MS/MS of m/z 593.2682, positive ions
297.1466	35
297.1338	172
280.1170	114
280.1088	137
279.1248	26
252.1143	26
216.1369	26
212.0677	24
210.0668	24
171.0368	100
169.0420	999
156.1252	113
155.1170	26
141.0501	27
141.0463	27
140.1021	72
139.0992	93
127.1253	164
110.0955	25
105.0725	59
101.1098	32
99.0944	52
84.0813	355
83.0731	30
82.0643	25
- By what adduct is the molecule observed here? [2M+H]+
- Determine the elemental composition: C15H21ClN2O2
- Give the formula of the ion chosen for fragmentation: C30H43Cl2N4O4+
- Main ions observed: 169.0420 C9H10ClO+, 127.1253 C7H15N2+, 105.0725 C8H9+, 99.0944 C5H11N2+, 84.0813 C5H10N+
- Diagnostic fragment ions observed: 84.0813 = tetrahydropyridinium (piperidine type)
- Propose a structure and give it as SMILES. C(C)(Oc1cc(C)ccc1Cl)C(=O)N1CCC(N)CC1
- Instrument: Bruker timsTOF Pro 2
- CE: 60 eV
- CCS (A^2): 235.9
